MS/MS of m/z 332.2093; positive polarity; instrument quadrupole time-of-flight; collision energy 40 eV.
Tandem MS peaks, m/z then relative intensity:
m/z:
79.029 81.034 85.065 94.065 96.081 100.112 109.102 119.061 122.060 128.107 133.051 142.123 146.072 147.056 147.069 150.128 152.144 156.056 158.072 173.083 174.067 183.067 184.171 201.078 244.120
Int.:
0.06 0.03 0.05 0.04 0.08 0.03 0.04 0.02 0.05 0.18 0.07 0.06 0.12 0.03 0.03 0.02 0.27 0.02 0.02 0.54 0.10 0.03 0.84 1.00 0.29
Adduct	[M+H]+
Formula	C17H25N5O2
Smiles	O(C)C1(c2nc(-c3cnccn3)no2)CCN(CCC(C)C)CC1
